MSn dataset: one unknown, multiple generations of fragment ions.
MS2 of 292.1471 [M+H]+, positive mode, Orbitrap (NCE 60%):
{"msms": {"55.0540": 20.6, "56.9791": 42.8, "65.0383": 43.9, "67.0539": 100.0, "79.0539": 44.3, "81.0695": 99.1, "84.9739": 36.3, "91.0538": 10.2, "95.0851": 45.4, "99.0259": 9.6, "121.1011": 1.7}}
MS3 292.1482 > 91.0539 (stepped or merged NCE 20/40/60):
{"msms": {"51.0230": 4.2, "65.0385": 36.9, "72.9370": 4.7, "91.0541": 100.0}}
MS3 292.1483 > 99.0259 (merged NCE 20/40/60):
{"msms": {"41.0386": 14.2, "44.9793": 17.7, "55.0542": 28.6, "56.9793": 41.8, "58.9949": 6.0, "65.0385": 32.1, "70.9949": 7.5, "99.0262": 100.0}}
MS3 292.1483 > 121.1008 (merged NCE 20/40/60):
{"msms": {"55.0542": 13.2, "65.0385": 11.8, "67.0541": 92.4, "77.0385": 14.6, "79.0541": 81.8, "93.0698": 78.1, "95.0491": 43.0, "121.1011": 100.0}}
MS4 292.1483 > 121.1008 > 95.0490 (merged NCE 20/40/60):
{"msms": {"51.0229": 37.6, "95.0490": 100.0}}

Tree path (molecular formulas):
C15H22N3OS+ -(C8H15N3OS)-> C7H7+
C15H22N3OS+ -(C6H9N3OS)-> C9H13+
1. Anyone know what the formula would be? C15H21N3OS
2. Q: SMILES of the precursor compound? O=C(c1csnn1)N(CCC1CC2CCC1C2)C1CC1
